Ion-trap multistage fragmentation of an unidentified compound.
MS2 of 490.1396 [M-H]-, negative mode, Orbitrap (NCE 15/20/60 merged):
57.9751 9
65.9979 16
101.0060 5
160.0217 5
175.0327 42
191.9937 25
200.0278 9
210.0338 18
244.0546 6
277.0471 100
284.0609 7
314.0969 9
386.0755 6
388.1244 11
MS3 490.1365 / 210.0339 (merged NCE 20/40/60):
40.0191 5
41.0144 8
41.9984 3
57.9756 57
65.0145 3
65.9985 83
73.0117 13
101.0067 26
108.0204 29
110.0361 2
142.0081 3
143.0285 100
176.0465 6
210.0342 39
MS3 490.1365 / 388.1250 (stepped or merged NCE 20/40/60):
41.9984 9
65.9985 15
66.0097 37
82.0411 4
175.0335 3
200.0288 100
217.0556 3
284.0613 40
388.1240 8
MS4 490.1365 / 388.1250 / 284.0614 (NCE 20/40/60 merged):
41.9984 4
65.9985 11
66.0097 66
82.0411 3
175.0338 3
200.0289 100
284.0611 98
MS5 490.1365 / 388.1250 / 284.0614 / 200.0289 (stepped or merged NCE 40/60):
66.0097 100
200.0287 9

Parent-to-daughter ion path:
C25H24N5O2S2-, minus C17H16N2S gives C8H8N3O2S-
1. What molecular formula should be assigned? C25H25N5O2S2
2. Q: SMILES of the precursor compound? CCC(Sc1nc(=O)cc(N)n1CCc1ccccc1)C(=O)Nc1nc(-c2ccccc2)cs1
